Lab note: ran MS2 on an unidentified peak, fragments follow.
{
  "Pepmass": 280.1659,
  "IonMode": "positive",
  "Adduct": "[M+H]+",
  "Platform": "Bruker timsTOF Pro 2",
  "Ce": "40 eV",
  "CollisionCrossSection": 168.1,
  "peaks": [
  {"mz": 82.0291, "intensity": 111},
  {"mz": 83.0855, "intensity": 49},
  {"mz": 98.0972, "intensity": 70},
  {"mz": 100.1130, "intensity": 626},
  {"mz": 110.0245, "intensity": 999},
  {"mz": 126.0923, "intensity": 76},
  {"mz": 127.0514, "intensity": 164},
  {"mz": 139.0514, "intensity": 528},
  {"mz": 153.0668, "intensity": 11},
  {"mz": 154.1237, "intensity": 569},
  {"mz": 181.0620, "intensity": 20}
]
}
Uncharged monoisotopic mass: 279.1583
Top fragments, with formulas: 154.1237 C9H16NO+, 110.0245 C5H4NO2+, 100.1130 C6H14N+
Neutral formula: C14H21N3O3
Degrees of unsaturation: 6
Present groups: amide
In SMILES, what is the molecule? Cc1cc(C(=O)NCCC(=O)N2CCCCCC2)on1
Name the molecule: N-[3-(azepan-1-yl)-3-oxopropyl]-3-methyl-1,2-oxazole-5-carboxamide
